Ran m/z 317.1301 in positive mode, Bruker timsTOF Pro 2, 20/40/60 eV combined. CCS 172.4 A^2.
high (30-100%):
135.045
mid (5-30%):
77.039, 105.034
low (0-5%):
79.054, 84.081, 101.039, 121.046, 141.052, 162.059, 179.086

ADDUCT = [M+H]+
NEUTRAL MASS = 316.1223
FORMULA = C17H17FN2O3
GROUPS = amide; tertiary amine; benzene ring; aryl fluoride
SMILES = CN(Cc1ccc2c(c1)OCO2)C(C(N)=O)c1ccc(F)cc1
